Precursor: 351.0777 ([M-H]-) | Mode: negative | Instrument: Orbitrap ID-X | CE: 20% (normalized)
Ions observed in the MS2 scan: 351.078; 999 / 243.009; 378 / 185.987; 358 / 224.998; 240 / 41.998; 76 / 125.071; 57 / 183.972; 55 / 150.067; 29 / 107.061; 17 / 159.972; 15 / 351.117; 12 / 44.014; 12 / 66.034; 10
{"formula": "C16H18Cl2N4O", "smiles": "Cc1cc(C(=O)N2CCCN(c3ccc(Cl)c(Cl)c3)CC2)n[nH]1", "name": "1-(3,4-dichlorophenyl)-4-(3-methyl-1H-pyrazole-5-carbonyl)-1,4-diazepane"}
